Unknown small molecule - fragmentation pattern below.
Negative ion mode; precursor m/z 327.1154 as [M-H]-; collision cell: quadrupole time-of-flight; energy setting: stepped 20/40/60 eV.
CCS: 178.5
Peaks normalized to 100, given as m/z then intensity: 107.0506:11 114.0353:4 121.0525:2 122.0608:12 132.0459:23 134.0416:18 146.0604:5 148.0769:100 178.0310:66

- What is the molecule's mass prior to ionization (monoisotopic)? 328.1223
- Any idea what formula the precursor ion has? C18H16FN2O3-
- Assign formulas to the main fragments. 178.0310 C9H5FNO2-; 148.0769 C9H10NO-; 146.0604 C9H8NO-; 134.0416 C8H5FN-; 132.0459 C8H6NO-; 122.0608 C7H8NO-; 114.0353 C8H4N-; 107.0506 C7H7O-
- Which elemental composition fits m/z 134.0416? C8H5FN-
- Based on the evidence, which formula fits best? C18H17FN2O3
- Substructure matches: amide; benzene ring; aryl fluoride
- Propose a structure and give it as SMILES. Cc1ccc2c(c1)OCCN2C(=O)CNC(=O)c1cccc(F)c1
